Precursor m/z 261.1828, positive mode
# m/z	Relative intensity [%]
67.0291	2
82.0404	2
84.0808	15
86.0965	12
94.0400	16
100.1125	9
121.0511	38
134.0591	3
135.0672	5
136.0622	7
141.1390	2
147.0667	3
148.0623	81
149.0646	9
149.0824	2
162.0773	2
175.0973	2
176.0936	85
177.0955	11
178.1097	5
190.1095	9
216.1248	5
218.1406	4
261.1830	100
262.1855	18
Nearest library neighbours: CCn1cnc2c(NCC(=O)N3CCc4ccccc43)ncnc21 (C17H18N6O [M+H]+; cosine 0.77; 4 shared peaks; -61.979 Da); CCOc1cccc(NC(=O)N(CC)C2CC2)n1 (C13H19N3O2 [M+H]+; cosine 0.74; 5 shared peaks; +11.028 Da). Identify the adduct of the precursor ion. [M+H]+. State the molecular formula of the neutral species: C13H20N6. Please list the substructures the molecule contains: tertiary amine. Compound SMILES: CCN1CCCN(c2nccn3cnnc23)C(C)C1. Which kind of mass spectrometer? Bruker timsTOF Pro 2. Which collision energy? 20/40/60 eV combined. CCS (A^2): 155.0.
